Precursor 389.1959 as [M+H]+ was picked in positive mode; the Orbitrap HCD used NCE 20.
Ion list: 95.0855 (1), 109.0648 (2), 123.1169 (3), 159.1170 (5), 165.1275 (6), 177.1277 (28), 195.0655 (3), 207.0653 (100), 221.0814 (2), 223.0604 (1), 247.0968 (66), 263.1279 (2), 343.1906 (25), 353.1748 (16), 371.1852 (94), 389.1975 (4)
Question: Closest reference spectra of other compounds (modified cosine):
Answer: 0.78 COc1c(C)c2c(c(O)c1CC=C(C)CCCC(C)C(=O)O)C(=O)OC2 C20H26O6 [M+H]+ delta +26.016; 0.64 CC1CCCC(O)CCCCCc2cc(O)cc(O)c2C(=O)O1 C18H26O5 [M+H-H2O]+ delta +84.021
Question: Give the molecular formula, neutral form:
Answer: C22H28O6
Question: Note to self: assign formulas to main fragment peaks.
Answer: 371.1852 C22H27O5+, 343.1906 C21H27O4+, 247.0968 C14H15O4+, 207.0653 C11H11O4+, 177.1277 C12H17O+
Question: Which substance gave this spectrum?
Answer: Mycophenolic acid IV
Question: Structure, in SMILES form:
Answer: C(C=C(C)CCC=C(C)CCC(=O)O)c1c(O)c2c(c(C)c1OC)COC2=O
